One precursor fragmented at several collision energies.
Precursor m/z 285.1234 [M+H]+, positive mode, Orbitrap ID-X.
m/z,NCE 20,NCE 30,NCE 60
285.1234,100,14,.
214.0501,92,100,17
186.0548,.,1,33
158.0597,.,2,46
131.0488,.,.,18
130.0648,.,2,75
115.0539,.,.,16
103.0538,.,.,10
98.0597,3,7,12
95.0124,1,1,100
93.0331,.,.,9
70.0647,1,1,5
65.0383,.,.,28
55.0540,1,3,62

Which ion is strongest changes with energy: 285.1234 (C16H17N2O3+) at the low end, 95.0124 (C5H3O2+) at the high end.
1. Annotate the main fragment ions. 214.0501 C12H8NO3+, 186.0548 C11H8NO2+, 158.0597 C10H8NO+, 131.0488 C9H7O+, 130.0648 C9H8N+, 98.0597 C5H8NO+, 95.0124 C5H3O2+, 55.0540 C4H7+
2. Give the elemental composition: C16H16N2O3
3. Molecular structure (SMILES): C1CCN(C(=O)c2cccc(NC(=O)c3ccco3)c2)C1
